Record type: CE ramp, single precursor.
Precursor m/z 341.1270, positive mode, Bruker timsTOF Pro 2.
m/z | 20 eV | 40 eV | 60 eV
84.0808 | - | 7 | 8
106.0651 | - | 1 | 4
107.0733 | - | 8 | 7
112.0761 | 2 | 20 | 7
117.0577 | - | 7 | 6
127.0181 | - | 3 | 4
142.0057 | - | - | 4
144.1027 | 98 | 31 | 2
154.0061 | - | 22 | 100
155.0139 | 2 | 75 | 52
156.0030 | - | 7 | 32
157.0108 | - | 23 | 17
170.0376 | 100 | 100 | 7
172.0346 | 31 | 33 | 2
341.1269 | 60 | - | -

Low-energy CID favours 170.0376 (C8H9ClNO+), whereas high-energy CID favours 154.0061 (C7H5ClNO+).
Ion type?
[M+H]+
Neutral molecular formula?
C16H21ClN2O4
Identity:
methyl 1-{2-[(5-chloro-2-methoxyphenyl)amino]acetyl}piperidine-4-carboxylate
SMILES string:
C1CC(C(=O)OC)CCN1C(=O)CNc1cc(Cl)ccc1OC
